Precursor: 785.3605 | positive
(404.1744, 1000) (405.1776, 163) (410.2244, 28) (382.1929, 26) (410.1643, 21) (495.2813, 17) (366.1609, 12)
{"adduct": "[2M+Na]+", "formula": "C22H24FN3O2", "precursor_ion": "C44H48F2N6NaO4+", "smiles": "Cc1ccc(C(=O)N2CCN(C3CCc4ccccc4NC3=O)CC2)cc1F", "name": "3-[4-(3-fluoro-4-methylbenzoyl)piperazin-1-yl]-2,3,4,5-tetrahydro-1H-1-benzazepin-2-one", "instrument": "Bruker timsTOF Pro 2", "collision_energy": "40 eV", "ccs": "278.7"}
